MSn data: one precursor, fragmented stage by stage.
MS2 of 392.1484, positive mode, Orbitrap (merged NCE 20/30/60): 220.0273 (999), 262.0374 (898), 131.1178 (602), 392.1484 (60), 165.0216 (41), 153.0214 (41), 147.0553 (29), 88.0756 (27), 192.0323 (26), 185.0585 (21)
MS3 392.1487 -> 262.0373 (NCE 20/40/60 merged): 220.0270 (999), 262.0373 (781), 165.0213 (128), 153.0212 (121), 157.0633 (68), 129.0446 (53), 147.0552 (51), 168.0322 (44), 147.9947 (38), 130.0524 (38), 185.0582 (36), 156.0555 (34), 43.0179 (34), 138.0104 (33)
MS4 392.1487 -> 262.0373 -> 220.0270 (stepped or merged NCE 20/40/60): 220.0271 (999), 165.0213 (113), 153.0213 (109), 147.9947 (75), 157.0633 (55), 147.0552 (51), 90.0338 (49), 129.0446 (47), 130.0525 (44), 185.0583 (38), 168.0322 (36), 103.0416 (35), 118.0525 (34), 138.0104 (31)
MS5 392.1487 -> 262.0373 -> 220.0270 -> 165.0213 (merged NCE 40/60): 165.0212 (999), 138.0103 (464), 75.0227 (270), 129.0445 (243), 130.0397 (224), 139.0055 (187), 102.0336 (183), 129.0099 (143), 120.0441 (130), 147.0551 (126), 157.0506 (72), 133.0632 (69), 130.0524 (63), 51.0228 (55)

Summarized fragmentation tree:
C18H23ClN5O3+ -(C6H14N2O)-> C12H9ClN3O2+ -(C2H2O)-> C10H7ClN3O+ -(C2HNO)-> C8H6ClN2+
Q: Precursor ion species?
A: [M+H]+
Q: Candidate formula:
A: C18H22ClN5O3
Q: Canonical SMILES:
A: c1(-n2ncc(C(=O)N3CCN(CCO)CC3)c2NC(C)=O)ccccc1Cl
